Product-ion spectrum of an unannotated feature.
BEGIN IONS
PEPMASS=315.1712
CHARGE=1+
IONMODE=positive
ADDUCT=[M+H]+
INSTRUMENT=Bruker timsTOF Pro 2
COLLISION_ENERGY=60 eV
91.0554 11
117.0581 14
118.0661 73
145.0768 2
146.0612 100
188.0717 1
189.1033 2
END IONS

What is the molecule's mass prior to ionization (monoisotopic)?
314.1630
PRECURSOR_FORMULA:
C18H23N2O3+
Assign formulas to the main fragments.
146.0612 C9H8NO+, 118.0661 C8H8N+, 117.0581 C8H7N+
Can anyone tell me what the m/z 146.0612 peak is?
C9H8NO+
What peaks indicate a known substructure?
91.0554 = benzyl/tropylium
Composition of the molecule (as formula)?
C18H22N2O3
Total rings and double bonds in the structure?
9
Which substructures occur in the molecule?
amide; benzene ring; morpholine
Which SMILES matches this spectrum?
CC(=O)N1CCc2cc(C(=O)N3CCOCC3C3CC3)ccc21
Any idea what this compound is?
1-[5-(3-cyclopropylmorpholine-4-carbonyl)-2,3-dihydro-1H-indol-1-yl]ethan-1-one
